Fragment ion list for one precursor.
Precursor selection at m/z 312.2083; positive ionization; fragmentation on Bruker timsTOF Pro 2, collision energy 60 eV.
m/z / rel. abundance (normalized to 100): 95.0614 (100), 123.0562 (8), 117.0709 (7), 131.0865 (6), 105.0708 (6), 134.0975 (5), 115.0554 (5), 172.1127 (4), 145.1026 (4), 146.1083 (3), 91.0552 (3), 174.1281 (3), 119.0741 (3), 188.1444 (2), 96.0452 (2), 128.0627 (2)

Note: [M+H]+ assumed; M = 312.2083 - 1.0073 = 311.2010 Da.
Entry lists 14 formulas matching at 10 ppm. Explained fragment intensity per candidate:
C16H26FN3O2 +0.4 ppm, 93%
C17H30NO2P -1.3 ppm, 26%
C19H25N3O +4.1 ppm, 98%
C16H29N3OS -6.8 ppm, 92%
C12H22FN9 +9.0 ppm, 92%
Given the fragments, C19H25N3O is the most plausible formula (+4.1 ppm; RDBE 9).
Main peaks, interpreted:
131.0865 C10H11+, loss of C9H15N3O
123.0562 C6H7N2O+, loss of C13H19N
117.0709 C9H9+, loss of C10H17N3O
105.0708 C8H9+, loss of C11H17N3O
95.0614 C5H7N2+, loss of C14H19NO
Assign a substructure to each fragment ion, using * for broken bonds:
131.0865 *c1ccc(C(C)(C)C)cc1*
123.0562 *C(=O)Cc1cnn(C)c1
95.0614 *Cc1cnn(C)c1
Identified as Cn1cc(CC(=O)N2CCc3ccc(C(C)(C)C)cc3C2)cn1 (molecular formula C19H25N3O).
